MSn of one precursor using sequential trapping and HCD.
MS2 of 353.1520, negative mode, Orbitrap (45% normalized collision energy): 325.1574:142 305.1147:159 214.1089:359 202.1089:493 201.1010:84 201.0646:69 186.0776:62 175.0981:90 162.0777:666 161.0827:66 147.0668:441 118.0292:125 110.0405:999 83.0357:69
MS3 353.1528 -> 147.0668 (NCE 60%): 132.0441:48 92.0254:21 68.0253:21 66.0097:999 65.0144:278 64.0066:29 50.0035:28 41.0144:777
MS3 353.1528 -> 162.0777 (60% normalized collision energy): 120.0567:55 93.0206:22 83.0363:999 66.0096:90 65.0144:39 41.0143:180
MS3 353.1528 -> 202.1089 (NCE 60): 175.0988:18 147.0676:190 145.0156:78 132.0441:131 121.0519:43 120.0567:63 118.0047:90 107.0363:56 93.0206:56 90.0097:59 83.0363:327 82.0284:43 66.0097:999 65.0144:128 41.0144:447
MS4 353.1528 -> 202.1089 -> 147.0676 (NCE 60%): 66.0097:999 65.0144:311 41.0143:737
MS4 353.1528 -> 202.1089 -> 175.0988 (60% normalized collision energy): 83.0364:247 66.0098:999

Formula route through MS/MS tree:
C18H18FN6O- -(C11H11FN2O)-> C7H7N4-
C18H18FN6O- -(C11H10FNO)-> C7H8N5-
C18H18FN6O- -(C8H6FNO)-> C10H12N5- -(C3H5N)-> C7H7N4-
C18H18FN6O- -(C8H6FNO)-> C10H12N5- -(CHN)-> C9H11N4-
Q: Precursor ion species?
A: [M-H]-
Q: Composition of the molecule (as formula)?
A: C18H19FN6O
Q: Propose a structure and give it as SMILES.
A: CCc1cc(NC2CCCN(c3ccccc3F)C2=O)n2ncnc2n1
